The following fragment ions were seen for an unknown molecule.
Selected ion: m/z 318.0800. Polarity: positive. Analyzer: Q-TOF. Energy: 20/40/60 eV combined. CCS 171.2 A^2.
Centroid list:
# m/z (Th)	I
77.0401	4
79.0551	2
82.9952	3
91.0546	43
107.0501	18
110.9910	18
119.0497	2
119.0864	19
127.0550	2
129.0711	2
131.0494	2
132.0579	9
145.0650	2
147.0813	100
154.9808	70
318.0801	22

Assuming [M+H]+, subtracting the adduct gives 318.0800 - 1.0073 = 317.0727 Da for the neutral.
57 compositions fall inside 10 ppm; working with C16H15NO4S (+1.7 ppm; RDBE 10).
My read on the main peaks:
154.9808 C6H3O3S+, loss of C10H13NO
147.0813 C10H11O+, loss of C6H5NO3S
132.0579 C9H8O+, loss of C7H8NO3S
119.0864 C9H11+, loss of C7H5NO4S
110.9910 C5H3OS+, loss of C11H13NO3
107.0501 C7H7O+, loss of C9H9NO3S
91.0546 C7H7+, loss of C9H9NO4S; benzyl/tropylium
The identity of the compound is O=C(O)c1ccc(C(=O)NCC2CCOc3ccccc32)s1, formula C16H15NO4S.
